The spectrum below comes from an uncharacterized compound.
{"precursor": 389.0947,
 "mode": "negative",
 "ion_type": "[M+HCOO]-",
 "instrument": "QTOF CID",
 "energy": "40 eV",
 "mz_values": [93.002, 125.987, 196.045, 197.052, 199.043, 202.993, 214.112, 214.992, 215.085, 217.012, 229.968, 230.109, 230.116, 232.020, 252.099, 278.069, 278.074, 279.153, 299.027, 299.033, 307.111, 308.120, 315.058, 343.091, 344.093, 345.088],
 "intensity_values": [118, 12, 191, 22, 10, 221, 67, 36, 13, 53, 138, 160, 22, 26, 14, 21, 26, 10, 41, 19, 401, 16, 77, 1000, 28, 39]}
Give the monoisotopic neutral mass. 344.0961. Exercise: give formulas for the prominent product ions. 343.091 C15H20ClN2O3S-; 307.111 C15H19N2O3S-; 229.968 C8H5ClNO3S-; 196.045 C9H10NO2S-; 93.002 C2H5O2S-. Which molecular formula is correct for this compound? C15H21ClN2O3S. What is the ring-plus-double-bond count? 6. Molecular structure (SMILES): CCS(=O)(=O)c1cc(Cl)cc(CNC(=O)C2CCCN2C)c1. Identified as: N-{[3-chloro-5-(ethanesulfonyl)phenyl]methyl}-1-methylpyrrolidine-2-carboxamide.
